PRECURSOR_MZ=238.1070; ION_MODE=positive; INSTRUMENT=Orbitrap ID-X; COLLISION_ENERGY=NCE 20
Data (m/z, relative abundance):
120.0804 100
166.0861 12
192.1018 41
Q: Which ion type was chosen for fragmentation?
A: [M+H]+
Q: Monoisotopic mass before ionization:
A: 237.1001
Q: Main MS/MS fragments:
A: 192.1018 C11H14NO2+; 166.0861 C9H12NO2+; 120.0804 C8H10N+
Q: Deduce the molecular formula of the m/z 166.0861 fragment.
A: C9H12NO2+
Q: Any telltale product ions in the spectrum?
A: 120.0804 = phenylalanine immonium
Q: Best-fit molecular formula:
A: C12H15NO4
Q: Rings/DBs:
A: 6
Q: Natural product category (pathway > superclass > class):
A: Amino acids and Peptides > Small peptides
Q: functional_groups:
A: carboxylic acid, amide, alcohol, benzene ring
Q: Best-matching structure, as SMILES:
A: CC(O)C(=O)NC(Cc1ccccc1)C(=O)O
Q: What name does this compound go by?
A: N-lactoyl-phenylalanine
